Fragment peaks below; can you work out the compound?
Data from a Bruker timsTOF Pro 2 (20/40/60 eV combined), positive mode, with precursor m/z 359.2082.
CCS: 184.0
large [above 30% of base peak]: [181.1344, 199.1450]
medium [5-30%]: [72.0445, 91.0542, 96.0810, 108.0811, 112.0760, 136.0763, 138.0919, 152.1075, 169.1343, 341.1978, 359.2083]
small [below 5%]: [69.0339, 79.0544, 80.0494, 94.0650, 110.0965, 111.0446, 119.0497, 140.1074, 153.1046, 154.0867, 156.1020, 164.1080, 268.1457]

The [M+H]+ assignment implies a neutral mass of 359.2082 - 1.0073 = 358.2009 Da.
The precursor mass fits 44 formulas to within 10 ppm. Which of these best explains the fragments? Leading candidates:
C12H26N10OS -0.7 ppm, 99%
C19H26N4O3 +1.2 ppm, 99%
C17H31N2O4P -3.4 ppm, 100%
C13H27N8O2P +4.1 ppm, 100%
C12H23FN10O2 +5.5 ppm, 100%
Equal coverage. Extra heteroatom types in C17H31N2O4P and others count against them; C19H26N4O3 stands (+1.2 ppm, RDBE 9).
The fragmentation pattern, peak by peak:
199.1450 C10H19N2O2+, loss of C9H8N2O
181.1344 C10H17N2O+, loss of C9H10N2O2
136.0763 C8H10NO+, loss of C11H17N3O2
112.0760 C6H10NO+, loss of C13H17N3O2
96.0810 C6H10N+, loss of C13H17N3O3
Portions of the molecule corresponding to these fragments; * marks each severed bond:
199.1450 *CN1CCCC(O)(CC(=O)N(C)C)C1
181.1344 *CN1CCCC(*)(CC(=O)N(C)C)C1
It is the C19H26N4O3 compound drawn as CN(C)C(=O)CC1(O)CCCN(Cc2nc(Cc3ccccc3)no2)C1.
